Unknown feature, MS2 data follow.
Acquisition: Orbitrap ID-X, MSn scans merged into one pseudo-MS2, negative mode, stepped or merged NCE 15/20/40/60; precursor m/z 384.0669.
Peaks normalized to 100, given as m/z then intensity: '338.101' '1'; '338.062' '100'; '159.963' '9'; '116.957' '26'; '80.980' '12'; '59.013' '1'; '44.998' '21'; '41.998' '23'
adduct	[M+HCOO]-
formula	C16H18ClNO3S
smiles	O(CCO)C(CNC(=O)c1ccc(Cl)s1)c1ccc(C)cc1
